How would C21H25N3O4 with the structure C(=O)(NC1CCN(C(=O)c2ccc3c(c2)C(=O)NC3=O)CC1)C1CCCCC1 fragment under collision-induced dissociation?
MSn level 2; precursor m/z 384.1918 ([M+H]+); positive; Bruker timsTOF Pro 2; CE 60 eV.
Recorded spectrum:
strong (>30%): 174.020 [C9H4NO3+] 103.018 [C7H3O+]
medium (5-30%): 83.086 [C6H11+] 146.024 [C8H4NO2+]
weak (<5%): 160.040 [C9H6NO2+] 75.023 [C6H3+]
